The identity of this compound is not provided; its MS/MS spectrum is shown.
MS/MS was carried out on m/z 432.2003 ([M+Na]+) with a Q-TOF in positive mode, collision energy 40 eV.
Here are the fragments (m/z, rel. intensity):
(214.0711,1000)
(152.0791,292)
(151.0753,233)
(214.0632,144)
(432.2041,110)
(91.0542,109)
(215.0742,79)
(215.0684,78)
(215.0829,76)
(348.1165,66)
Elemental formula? C22H27N5O3
Any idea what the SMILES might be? COc1cc(C(C)NC(=O)c2nc3nc(C)cc(C)n3n2)ccc1OC1CCCC1
Give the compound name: N-{1-[4-(cyclopentyloxy)-3-methoxyphenyl]ethyl}-5,7-dimethyl-[1,2,4]triazolo[1,5-a]pyrimidine-2-carboxamide
